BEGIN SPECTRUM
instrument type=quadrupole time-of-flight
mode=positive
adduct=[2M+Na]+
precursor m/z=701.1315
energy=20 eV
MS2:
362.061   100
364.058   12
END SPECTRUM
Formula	C14H17N3O3S2
